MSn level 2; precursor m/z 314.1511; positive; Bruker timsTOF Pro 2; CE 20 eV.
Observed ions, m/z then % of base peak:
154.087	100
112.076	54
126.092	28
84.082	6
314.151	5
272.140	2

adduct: [M+H]+
formula: C17H19N3O3
smiles: CC(=O)N1CCCC(c2nc(-c3ccc4c(c3)CCO4)no2)C1
